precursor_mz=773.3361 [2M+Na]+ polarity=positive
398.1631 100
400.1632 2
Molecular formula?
C18H25N5O2S
Q: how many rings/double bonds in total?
9
Which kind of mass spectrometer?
Bruker timsTOF Pro 2
Which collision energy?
60 eV
CCS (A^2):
278.8
